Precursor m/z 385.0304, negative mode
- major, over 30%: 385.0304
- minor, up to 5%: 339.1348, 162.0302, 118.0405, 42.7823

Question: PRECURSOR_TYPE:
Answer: [M-H]-
Question: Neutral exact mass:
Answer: 386.0378
Question: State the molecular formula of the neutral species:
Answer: C17H15BrN4O2
Question: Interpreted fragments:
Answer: 118.0405 C6H4N3-
Question: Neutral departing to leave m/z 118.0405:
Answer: C11H10BrNO2
Question: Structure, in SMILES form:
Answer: O=C(c1ccc2[nH]cnc2n1)N1CCOC(c2ccc(Br)cc2)C1
Question: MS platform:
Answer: Orbitrap ID-X
Question: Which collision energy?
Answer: NCE 20
